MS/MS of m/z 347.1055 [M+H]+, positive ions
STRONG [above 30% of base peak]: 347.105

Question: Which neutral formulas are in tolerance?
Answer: C9H22N4O6S2 (+0.4 ppm), C20H15ClN4 (-0.9 ppm), C17H18N2O4S (-1.5 ppm), C10H15FN8O3S (+3.0 ppm); 49 CHNOPSFCl formulas within 5 ppm
Question: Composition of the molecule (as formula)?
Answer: C20H15ClN4
Question: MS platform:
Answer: Orbitrap ID-X
Question: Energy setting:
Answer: 20% (normalized)
